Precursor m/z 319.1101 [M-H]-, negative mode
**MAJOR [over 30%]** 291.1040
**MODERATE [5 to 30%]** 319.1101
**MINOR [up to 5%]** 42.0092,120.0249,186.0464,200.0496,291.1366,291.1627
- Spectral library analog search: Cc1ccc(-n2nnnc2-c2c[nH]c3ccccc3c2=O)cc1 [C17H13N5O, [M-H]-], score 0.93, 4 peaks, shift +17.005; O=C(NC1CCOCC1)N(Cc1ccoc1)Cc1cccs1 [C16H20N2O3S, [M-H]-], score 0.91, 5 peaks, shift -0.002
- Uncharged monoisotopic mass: 320.1186
- Formula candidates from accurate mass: C17H13FN6 (-3.7 ppm), C19H16N2O3 (+4.0 ppm), C12H24F3O2PS (-4.0 ppm); 30 CHNOPSFCl formulas within 5 ppm
- Molecular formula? C17H13FN6
- List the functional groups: benzene ring, pyrazole, aryl fluoride
- Suggested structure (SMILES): c1(-c2nnnn2-c2ccc(C)cc2)cn[nH]c1-c1ccc(F)cc1
- Instrument: Orbitrap ID-X
- Collision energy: NCE 20%
